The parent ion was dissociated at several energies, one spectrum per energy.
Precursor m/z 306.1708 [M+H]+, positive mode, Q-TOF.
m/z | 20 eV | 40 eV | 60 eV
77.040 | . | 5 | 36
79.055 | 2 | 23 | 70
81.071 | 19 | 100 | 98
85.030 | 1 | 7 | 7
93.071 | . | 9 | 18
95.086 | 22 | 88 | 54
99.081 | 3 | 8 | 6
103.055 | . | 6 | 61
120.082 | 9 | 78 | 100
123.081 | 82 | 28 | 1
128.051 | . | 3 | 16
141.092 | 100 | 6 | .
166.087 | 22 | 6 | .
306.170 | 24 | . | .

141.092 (C8H13O2+) rules the low-energy spectrum, and 120.082 (C8H10N+) rules the high-energy one.
Fragments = 166.087 C9H12NO2+; 141.092 C8H13O2+; 128.051 C9H6N+; 123.081 C8H11O+; 120.082 C8H10N+; 103.055 C8H7+; 95.086 C7H11+; 93.071 C7H9+
Formula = C17H23NO4
Name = 2-[3-(5-methyloxolan-2-yl)propanamido]-3-phenylpropanoic acid
Smiles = C1CC(CCC(=O)NC(Cc2ccccc2)C(=O)O)OC1C
